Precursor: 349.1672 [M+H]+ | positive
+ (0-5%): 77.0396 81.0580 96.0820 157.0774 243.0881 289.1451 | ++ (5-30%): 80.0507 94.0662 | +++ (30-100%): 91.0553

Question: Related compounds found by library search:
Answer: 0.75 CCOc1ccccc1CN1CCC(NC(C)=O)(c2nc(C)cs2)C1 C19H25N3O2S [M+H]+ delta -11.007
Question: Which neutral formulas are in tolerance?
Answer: C17H21FN4O3 (+0.4 ppm), C14H26Cl2N6 (+0.9 ppm), C13H26F2O8 (+1.0 ppm), C20H20N4O2 (+3.7 ppm); 58 CHNOPSFCl formulas within 10 ppm
Question: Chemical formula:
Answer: C20H20N4O2
Question: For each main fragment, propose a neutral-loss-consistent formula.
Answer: 91.0553 C7H7+
Question: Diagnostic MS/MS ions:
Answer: 91.0553 = benzyl/tropylium
Question: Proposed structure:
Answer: CC(C)c1nc(C=Cc2cnn(Cc3ccccc3)c2)ncc1C(=O)O
Question: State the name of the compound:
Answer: 2-[2-(1-benzyl-1H-pyrazol-4-yl)ethenyl]-4-(propan-2-yl)pyrimidine-5-carboxylic acid
Question: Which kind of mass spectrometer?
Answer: Bruker timsTOF Pro 2
Question: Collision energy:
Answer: 60 eV
Question: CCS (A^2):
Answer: 197.5
